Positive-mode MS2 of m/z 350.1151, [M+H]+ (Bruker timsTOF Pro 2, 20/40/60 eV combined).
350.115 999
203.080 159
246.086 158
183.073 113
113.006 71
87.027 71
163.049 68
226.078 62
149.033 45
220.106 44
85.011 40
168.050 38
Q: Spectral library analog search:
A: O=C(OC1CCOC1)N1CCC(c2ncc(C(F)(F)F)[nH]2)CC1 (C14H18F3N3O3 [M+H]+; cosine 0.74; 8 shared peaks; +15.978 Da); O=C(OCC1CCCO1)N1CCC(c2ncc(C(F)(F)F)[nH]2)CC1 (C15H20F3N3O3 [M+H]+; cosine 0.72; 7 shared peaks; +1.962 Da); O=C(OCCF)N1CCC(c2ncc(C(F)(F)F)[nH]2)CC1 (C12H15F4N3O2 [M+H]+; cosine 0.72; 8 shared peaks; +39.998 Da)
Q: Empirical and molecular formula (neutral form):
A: C14H18F3N3O2S
Q: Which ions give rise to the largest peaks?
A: 246.086 C10H11F3N3O+, 226.078 C10H10F2N3O+, 220.106 C9H13F3N3+, 203.080 C9H10F3N2+, 163.049 C6H6F3N2+, 149.033 C5H4F3N2+, 87.027 C4H7S+, 85.011 C4H5S+
Q: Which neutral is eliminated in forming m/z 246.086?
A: C4H8OS
Q: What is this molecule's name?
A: 3-hydroxy-N-{[2-(trifluoromethyl)-5H,6H,7H,8H-imidazo[1,2-a]pyridin-6-yl]methyl}thiolane-3-carboxamide
Q: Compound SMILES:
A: O=C(NCC1CCc2nc(C(F)(F)F)cn2C1)C1(O)CCSC1
